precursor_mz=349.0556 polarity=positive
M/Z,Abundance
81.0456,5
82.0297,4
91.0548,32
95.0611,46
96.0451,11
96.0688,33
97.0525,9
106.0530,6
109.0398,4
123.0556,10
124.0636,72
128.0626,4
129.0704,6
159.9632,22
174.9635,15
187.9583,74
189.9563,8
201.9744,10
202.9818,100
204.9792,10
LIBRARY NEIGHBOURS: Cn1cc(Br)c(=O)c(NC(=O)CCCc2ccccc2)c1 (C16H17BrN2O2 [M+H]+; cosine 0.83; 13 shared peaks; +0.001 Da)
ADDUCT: [M+H]+
NEUTRAL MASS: 348.0473
FORMULA: C16H17BrN2O2
SMILES: Cn1cc(NC(=O)CCCc2ccccc2)cc(Br)c1=O
INSTRUMENT: Bruker timsTOF Pro 2
COLLISION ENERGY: 60 eV
CCS: 168.5
